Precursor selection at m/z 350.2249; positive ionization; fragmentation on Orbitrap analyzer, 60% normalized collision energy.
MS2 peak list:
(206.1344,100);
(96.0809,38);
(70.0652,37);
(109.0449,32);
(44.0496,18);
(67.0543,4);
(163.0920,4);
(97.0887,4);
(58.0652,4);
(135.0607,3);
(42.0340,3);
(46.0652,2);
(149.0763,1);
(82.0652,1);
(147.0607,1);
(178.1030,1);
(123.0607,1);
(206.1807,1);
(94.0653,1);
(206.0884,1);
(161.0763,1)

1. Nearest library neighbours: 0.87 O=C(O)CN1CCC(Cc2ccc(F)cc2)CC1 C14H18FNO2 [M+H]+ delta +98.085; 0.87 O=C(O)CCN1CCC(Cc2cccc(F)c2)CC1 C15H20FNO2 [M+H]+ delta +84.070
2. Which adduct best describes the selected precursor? [M+H]+
3. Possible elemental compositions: C16H29F2N3O3 (-0.2 ppm), C19H28FN3O2 (+3.1 ppm), C19H31N3OS (-3.3 ppm); 10 CHNOPSFCl formulas within 5 ppm
4. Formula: C19H28FN3O2
5. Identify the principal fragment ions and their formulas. 206.1344 C13H17FN+, 109.0449 C7H6F+, 96.0809 C6H10N+, 70.0652 C4H8N+, 44.0496 C2H6N+
6. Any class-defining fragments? 109.0449 = fluorobenzyl
7. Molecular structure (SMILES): Fc1cccc(CC2CCN(CC(=O)NC(C)C(=O)N(C)C)CC2)c1
